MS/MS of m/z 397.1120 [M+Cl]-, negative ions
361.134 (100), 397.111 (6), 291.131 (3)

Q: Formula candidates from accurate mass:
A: C14H20F6N2O2 (-0.8 ppm), C10H22N10OS2 (+1.8 ppm), C12H25F2N2O6P (+2.1 ppm), C17H28ClO4P (+3.4 ppm); 47 CHNOPSFCl formulas within 5 ppm
Q: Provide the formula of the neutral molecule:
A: C14H20F6N2O2
Q: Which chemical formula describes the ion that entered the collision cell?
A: C14H20ClF6N2O2-
Q: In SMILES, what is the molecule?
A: CC1(C)CC(NC(=O)C(F)(F)F)CC(C)(CNC(=O)C(F)(F)F)C1
Q: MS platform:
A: Orbitrap ID-X
Q: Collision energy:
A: NCE 15
